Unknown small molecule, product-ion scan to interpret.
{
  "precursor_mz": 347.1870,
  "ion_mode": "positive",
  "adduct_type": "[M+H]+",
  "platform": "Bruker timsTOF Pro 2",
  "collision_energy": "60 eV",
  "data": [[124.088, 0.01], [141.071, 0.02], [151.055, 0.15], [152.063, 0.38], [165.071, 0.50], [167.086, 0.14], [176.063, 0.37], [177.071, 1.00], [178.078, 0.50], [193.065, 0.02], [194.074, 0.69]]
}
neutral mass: 346.1794
precursor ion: C21H23N4O+
fragments: 178.078 C14H10+; 177.071 C14H9+; 176.063 C14H8+; 167.086 C13H11+; 165.071 C13H9+
formula: C21H22N4O
rdbe: 13
groups: amide; benzene ring
name: 7-(2-benzylbenzoyl)-3-ethyl-5H,6H,7H,8H-[1,2,4]triazolo[4,3-a]pyrazine
smiles: CCc1nnc2n1CCN(C(=O)c1ccccc1Cc1ccccc1)C2
